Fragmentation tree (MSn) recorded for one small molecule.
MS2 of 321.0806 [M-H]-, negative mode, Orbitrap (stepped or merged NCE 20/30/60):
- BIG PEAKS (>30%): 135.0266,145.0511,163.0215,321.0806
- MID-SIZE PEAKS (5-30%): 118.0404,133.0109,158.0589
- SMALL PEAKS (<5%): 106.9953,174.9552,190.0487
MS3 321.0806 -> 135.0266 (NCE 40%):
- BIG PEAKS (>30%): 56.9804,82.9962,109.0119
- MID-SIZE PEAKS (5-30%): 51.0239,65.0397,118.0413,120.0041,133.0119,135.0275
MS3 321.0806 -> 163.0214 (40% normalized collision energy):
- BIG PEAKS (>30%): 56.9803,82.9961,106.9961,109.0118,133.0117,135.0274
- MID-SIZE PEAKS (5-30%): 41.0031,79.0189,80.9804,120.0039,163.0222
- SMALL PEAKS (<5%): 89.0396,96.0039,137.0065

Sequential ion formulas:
C17H13N4OS- -(C9H6N4O)-> C8H7S-
C17H13N4OS- -(C8H6N4)-> C9H7OS-
1. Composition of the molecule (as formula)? C17H14N4OS
2. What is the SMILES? c1coc(C(CNc2ncnc3ncccc23)c2ccsc2)c1
